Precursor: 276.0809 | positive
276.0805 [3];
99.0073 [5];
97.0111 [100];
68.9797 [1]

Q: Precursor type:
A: [M+H]+
Q: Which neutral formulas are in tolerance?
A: C7H12F3N3O5 (+2.6 ppm), C13H13N3O2S (+2.8 ppm), C18H10FNO (-3.7 ppm), C7H13ClF3N5O (-8.9 ppm); 34 CHNOPSFCl formulas within 10 ppm
Q: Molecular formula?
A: C13H13N3O2S
Q: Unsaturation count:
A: 9
Q: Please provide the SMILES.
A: Cc1cc(-c2nnc(NCc3cccs3)o2)c(C)o1
Q: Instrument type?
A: Bruker timsTOF Pro 2
Q: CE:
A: stepped 20/40/60 eV
Q: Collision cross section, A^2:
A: 164.1
